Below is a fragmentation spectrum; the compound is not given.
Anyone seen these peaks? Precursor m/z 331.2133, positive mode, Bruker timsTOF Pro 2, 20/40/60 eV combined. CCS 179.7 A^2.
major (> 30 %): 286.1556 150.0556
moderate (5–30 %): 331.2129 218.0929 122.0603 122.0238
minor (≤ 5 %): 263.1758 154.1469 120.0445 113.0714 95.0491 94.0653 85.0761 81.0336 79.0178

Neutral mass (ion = [M+H]+): 331.2133 - 1.0073 = 330.2060 Da.
Within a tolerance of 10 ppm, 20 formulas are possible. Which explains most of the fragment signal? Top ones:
C10H28ClFN8O +0.5 ppm, 81%
C11H26N10S -0.7 ppm, 86%
C18H26N4O2 +1.4 ppm, 100%
C15H27FN4O3 -2.1 ppm, 43%
The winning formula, C18H26N4O2, shows a +1.4 ppm deviation and RDBE 8.
Candidate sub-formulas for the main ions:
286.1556 C16H20N3O2+, loss of dimethylamine or ethylamine (C2H7N)
263.1758 C15H23N2O2+, loss of C3H4N2
218.0929 C11H12N3O2+, loss of C7H15N
122.0603 C7H8NO+, loss of C11H19N3O
95.0491 C6H7O+, loss of C12H20N4O
81.0336 C5H5O+, loss of C13H22N4O
79.0178 C5H3O+, loss of C13H24N4O
The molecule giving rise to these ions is c1cc(Cn2cccn2)oc1C(=O)N(CCN(C)C)C1CCCC1 (C18H26N4O2).
